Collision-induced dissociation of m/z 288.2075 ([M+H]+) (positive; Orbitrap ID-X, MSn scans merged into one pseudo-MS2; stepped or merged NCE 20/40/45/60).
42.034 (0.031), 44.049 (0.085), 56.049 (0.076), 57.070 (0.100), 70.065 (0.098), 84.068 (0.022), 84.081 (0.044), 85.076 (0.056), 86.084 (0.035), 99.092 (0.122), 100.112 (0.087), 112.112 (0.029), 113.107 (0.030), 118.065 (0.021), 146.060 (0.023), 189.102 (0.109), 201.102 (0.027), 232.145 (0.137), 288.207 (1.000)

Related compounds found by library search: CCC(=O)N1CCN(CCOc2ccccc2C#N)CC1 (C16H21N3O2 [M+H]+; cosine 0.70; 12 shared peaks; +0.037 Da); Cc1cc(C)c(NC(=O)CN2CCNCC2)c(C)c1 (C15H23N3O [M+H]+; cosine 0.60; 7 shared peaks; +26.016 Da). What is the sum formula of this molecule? C17H25N3O. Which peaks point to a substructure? 57.070 = butyl cation. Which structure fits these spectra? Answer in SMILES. CC(C)CN1CCN(CCOc2cccc(C#N)c2)CC1.
